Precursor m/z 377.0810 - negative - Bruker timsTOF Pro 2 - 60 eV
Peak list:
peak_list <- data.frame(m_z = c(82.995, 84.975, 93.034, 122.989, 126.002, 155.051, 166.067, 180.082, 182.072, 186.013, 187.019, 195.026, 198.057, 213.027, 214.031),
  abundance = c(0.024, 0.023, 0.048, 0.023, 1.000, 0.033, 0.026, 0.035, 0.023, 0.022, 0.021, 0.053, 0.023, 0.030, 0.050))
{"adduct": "[M+HCOO]-", "formula": "C16H16N2O4S", "name": "5-[5-(hydroxymethyl)-2,3,4,5-tetrahydro-1,4-benzoxazepine-4-carbonyl]thiophene-2-carboxamide", "smiles": "NC(=O)c1ccc(C(=O)N2CCOc3ccccc3C2CO)s1"}
